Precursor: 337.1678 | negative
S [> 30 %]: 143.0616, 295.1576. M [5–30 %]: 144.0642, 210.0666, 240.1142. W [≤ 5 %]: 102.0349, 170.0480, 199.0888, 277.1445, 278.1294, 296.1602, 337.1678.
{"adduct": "[M-H]-", "formula": "C19H22N4O2", "fragments": "295.1576 C17H19N4O-, 210.0666 C12H8N3O-, 143.0616 C9H7N2-", "smiles": "CC(=O)N1CCCC1C1(NC(=O)c2cc(-c3ccccc3)[nH]n2)CC1", "instrument": "Bruker timsTOF Pro 2", "collision_energy": "40 eV", "ccs": "190.2"}
